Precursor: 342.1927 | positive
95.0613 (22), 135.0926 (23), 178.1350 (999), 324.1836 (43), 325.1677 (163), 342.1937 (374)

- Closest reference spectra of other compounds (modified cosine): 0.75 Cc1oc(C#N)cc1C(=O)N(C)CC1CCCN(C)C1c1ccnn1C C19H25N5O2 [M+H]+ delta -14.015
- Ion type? [M+H]+
- What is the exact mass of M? 341.1852
- What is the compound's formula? C18H23N5O2
- Top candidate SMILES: Cn1cc(CC2CCN(CC(=O)Nc3ccccc3C(N)=O)C2)cn1
- MS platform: Bruker timsTOF Pro 2
- Energy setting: 20 eV
- Collision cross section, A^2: 185.6
